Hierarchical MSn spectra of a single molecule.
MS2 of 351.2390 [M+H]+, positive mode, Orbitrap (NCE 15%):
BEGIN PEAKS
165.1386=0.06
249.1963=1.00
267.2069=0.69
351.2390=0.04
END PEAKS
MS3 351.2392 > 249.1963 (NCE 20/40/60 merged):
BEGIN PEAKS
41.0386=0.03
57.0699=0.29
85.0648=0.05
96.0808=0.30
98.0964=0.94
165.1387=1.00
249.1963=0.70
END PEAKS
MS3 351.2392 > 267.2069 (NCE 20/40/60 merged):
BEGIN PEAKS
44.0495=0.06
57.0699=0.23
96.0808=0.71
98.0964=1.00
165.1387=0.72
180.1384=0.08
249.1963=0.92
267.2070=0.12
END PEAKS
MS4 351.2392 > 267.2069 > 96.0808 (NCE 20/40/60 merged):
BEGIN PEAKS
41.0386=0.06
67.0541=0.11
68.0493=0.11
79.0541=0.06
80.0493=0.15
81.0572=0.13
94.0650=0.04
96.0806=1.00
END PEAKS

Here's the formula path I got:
C18H31N4O3+ -(C3H6N2O2)-> C15H25N2O+
C18H31N4O3+ -(C3H4N2O)-> C15H27N2O2+ -(C9H17NO2)-> C6H10N+
- Molecular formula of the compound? C18H30N4O3
- Putative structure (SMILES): Cc1noc(C2CC(O)CN2CC2CCN(C(=O)CC(C)C)CC2)n1
